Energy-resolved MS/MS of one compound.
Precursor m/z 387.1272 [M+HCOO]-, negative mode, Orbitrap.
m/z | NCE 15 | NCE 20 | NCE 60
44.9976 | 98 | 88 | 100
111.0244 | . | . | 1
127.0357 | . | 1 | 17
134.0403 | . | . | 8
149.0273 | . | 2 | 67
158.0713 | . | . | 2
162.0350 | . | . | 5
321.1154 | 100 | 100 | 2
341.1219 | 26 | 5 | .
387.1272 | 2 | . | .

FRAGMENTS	341.1219 C18H15F2N4O-; 321.1154 C18H14FN4O-
FORMULA	C18H16F2N4O
SMILES	Cn1cc(-c2cc(CNC(=O)Cc3ccc(F)cc3F)ccn2)cn1
